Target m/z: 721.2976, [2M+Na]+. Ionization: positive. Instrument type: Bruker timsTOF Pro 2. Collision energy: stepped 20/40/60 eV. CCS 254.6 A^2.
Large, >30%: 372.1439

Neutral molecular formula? C19H19N5O2
